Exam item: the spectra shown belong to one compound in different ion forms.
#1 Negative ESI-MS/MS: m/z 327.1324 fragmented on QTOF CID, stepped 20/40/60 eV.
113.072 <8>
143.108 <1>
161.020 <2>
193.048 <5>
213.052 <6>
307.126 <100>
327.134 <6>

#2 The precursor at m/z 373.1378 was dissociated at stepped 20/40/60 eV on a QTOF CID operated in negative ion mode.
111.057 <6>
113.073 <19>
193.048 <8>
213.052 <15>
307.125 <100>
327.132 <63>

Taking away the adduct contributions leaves 328.1397 from 327.1324 as [M-H]-; 328.1396 from 373.1378 as [M+HCOO]-.
Formula: C16H19F3N2O2
Fragments: from the [M-H]- precursor, 307.126 C16H17F2N2O2-, 193.048 C11H7F2O-, 113.072 C5H9N2O-
Smiles: CC(CC(=O)N1CCC(C(N)=O)C1)c1ccc(C(F)(F)F)cc1
